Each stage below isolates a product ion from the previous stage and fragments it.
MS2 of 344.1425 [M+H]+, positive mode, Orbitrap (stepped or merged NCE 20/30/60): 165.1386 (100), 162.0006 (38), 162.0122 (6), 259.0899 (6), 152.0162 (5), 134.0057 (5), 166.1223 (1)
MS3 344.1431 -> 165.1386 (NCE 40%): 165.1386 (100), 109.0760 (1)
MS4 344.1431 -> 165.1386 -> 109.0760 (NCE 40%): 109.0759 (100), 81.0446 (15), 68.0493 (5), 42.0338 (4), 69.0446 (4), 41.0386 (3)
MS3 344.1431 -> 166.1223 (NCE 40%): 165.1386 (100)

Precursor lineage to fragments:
C18H22N3O2S+ -(C8H5NO2S)-> C10H17N2+ -(C4H8)-> C6H9N2+
C18H22N3O2S+ -(C8H6N2OS)-> C10H16NO+
What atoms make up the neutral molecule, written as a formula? C18H21N3O2S. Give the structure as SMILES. O=C1CCCN1CC1CCCCN1C(=O)c1ccc2scnc2c1.
